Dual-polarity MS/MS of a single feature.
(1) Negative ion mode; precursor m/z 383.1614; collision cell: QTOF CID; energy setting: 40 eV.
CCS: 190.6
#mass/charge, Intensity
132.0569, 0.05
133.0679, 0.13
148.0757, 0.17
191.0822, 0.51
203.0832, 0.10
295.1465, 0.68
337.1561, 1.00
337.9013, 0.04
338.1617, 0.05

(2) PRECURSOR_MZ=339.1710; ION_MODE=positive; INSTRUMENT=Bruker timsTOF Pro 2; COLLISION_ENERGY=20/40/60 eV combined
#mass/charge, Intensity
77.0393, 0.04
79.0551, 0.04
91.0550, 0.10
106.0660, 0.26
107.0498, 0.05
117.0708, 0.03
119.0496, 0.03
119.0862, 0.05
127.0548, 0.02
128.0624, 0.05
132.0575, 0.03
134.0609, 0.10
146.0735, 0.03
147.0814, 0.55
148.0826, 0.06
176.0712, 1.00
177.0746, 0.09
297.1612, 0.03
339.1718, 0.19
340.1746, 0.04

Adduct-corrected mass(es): 338.1632 from 383.1614 as [M+HCOO]-, 338.1637 from 339.1710 as [M+H]+.
Q: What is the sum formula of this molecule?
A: C20H22N2O3
Q: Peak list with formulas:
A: from the [M+HCOO]- precursor, 337.1561 C20H21N2O3-; 295.1465 C18H19N2O2-; 203.0832 C11H11N2O2-; 191.0822 C10H11N2O2-; 148.0757 C9H10NO-
Q: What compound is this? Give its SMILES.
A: CC(=O)NCc1cccc(C(=O)NCCc2ccc3c(c2)CCO3)c1
